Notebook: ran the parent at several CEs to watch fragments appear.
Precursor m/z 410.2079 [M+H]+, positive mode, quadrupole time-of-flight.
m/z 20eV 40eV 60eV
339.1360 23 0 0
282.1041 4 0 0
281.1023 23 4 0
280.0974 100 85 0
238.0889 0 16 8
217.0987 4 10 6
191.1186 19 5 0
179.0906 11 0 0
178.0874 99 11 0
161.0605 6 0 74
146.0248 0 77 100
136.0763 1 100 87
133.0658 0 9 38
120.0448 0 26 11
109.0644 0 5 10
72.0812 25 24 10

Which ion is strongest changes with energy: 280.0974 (C17H14NO3+) at the low end, 146.0248 (C8H4NO2+) at the high end.
FRAGMENTS: 339.1360 C19H19N2O4+, 280.0974 C17H14NO3+, 191.1186 C11H15N2O+, 178.0874 C10H12NO2+, 161.0605 C10H9O2+, 146.0248 C8H4NO2+, 136.0763 C8H10NO+, 133.0658 C9H9O+
FORMULA: C23H27N3O4
SMILES: COc1ccc(C(CC(=O)Nc2ccccc2C(=O)N2CCCC2)NC(C)=O)cc1
NAME: 3-acetamido-3-(4-methoxyphenyl)-N-[2-(pyrrolidine-1-carbonyl)phenyl]propanamide
